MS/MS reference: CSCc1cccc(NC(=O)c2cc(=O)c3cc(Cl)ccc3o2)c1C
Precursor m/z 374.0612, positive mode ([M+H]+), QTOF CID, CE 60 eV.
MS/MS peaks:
mz,intensity
77.039,265
91.054,197
103.054,240
111.000,352
115.054,301
118.042,149
118.065,250
119.073,185
123.000,999
125.016,510
126.995,149
142.066,268
143.073,163
144.081,491
154.990,424
165.010,158
181.006,566
CCS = 181.2
